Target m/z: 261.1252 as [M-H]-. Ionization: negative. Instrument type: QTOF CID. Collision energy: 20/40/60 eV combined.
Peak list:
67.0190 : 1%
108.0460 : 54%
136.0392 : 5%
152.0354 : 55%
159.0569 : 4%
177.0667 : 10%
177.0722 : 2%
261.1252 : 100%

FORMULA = C14H18N2O3
SMILES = O=c1[nH]c(C)ccc1C(=O)N1CCOC2CCCC21
NAME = 6-methyl-3-{octahydrocyclopenta[b][1,4]oxazine-4-carbonyl}-1,2-dihydropyridin-2-one
